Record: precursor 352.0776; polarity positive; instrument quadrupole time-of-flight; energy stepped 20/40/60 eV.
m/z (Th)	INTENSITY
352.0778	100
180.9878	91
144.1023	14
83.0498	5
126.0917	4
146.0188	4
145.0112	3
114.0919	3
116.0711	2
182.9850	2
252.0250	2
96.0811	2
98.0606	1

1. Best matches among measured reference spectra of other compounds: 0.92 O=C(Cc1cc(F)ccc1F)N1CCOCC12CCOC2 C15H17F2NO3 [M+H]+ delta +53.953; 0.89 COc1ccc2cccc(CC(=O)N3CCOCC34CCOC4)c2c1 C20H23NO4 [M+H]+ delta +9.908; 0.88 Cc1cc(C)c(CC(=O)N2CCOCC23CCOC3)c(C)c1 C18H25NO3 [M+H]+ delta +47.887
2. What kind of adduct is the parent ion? [M+H]+
3. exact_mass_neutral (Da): 351.0696
4. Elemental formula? C17H18ClNO3S
5. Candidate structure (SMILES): O=C(Cc1csc2ccc(Cl)cc12)N1CCOCC12CCOC2
